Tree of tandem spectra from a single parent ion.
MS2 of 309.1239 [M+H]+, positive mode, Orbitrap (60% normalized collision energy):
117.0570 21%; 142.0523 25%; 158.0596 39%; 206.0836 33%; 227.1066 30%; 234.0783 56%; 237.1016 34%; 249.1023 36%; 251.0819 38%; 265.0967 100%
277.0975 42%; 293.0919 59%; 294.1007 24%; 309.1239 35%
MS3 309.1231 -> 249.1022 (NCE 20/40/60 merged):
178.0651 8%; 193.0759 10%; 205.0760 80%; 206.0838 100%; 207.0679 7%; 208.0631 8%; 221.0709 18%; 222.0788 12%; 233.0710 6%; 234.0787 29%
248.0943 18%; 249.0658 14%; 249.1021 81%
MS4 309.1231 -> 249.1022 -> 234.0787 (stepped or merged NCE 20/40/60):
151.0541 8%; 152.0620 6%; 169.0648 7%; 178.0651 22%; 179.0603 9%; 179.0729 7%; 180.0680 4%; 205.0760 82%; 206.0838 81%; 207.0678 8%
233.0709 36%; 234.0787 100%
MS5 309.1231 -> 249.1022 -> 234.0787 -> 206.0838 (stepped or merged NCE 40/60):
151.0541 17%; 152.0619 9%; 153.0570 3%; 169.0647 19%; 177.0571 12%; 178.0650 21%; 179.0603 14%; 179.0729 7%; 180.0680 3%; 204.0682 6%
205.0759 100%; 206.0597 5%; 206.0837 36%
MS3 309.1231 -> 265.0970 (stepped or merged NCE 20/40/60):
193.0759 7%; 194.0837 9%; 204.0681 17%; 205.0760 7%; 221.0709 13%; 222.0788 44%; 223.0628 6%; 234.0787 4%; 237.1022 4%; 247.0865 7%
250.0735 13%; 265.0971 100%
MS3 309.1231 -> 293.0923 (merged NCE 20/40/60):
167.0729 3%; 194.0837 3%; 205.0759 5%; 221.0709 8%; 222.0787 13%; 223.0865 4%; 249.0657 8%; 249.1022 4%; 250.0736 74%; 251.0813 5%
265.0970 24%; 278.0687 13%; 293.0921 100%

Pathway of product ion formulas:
C18H17N2O3+ -(C2H4O2)-> C16H13N2O+ -(CH3)-> C15H10N2O+ -(CO)-> C14H10N2+
C18H17N2O3+ -(C2H4O)-> C16H13N2O2+
C18H17N2O3+ -(CH4)-> C17H13N2O3+
{"formula": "C18H16N2O3", "smiles": "COc1ccc(-c2cncnc2-c2ccc(OC)cc2O)cc1"}
